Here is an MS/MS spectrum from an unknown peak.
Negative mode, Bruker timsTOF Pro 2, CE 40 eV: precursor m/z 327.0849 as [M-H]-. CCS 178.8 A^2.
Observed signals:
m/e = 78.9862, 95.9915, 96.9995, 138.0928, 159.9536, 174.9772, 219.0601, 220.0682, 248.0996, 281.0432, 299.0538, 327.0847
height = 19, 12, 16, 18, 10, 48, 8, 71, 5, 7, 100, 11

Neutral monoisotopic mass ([M-H]-): 327.0849 + 1.0073 = 328.0922 Da
Note: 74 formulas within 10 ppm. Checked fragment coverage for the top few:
C12H20ClF2N2O2P +0.8 ppm, 85%
C14H20N2O3S2 +2.0 ppm, 100%
C11H16ClF3N4O2 +2.4 ppm, 80%
Since C14H20N2O3S2 explains more fragment intensity than any rival, it was chosen (+2.0 ppm, RDBE 6).
Working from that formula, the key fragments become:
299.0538 C12H15N2O3S2-, loss of ethylene (C2H4)
220.0682 C11H12N2OS-, loss of C3H7O2S
219.0601 C11H11N2OS-, loss of C3H8O2S
174.9772 C5H5NO2S2-, loss of C9H14NO
159.9536 C4H2NO2S2-, loss of C10H17NO
138.0928 C8H12NO-, loss of C6H7NO2S2
96.9995 C4H3NS-, loss of C10H16NO3S
95.9915 C4H2NS-, loss of C10H17NO3S
78.9862 CH3O2S-, loss of C13H16N2OS
For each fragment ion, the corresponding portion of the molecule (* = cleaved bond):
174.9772 *Nc1sccc1S(C)(=O)=O
159.9536 *Nc1sccc1S(*)(=O)=O
96.9995 *Nc1sccc1*
95.9915 *Nc1sccc1*
Final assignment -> 1-cyclopropyl-N-(3-methanesulfonylthiophen-2-yl)piperidine-4-carboxamide, C14H20N2O3S2, CS(=O)(=O)c1ccsc1NC(=O)C1CCN(C2CC2)CC1
